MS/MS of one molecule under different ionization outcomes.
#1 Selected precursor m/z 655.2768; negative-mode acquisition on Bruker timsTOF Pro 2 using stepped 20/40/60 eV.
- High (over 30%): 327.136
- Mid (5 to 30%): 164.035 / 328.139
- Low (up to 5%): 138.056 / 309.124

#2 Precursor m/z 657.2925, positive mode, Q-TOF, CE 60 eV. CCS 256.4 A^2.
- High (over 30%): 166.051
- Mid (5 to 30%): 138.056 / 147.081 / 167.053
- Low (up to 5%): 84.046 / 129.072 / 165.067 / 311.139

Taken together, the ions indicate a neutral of 328.1420 from 655.2768 as [2M-H]-; 328.1426 from 657.2925 as [2M+H]+.
1. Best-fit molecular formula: C18H20N2O4
2. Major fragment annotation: from the [2M-H]- precursor, 327.136 C18H19N2O4-; 164.035 C8H6NO3-
3. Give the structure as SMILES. Cc1cc(O)cc(=O)n1CC(=O)NC1c2ccccc2CCC1O
